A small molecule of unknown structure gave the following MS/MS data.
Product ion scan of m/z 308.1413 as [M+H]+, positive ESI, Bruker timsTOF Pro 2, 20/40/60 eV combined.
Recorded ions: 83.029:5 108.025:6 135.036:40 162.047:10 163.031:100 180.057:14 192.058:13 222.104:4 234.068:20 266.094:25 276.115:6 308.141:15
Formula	C15H18FN3O3
Name	methyl 3-(1-{3-fluoroimidazo[1,2-a]pyridin-2-yl}-N-(propan-2-yl)formamido)propanoate
Smiles	COC(=O)CCN(C(=O)c1nc2ccccn2c1F)C(C)C
